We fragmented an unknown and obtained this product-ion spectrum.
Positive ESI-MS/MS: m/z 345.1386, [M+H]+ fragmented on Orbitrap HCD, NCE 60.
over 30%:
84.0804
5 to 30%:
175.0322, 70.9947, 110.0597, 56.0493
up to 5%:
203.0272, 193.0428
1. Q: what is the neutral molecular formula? C17H20N4O2S
2. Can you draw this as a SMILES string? CNC(=O)C1CCCCN1C(=O)Cc1csc(-c2cccnc2)n1
